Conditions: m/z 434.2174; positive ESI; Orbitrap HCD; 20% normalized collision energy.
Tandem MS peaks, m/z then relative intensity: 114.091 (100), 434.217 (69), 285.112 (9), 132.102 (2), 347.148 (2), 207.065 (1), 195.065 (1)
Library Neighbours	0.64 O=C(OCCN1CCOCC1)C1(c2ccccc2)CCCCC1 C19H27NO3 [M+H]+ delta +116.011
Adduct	[M+H]+
Neutral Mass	433.2101
Candidate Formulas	C23H31NO7 (+0.2 ppm), C19H35F4NOS2 (+1.2 ppm), C23H35Cl2F2N (-3.1 ppm); 53 CHNOPSFCl formulas within 5 ppm
Formula	C23H31NO7
Fragments	285.112 C17H17O4+, 114.091 C6H12NO+
Smiles	COc1c(C)c2c(c(O)c1CC=C(C)CCC(=O)OCCN1CCOCC1)C(=O)OC2
Name	mycophenolate mofetil
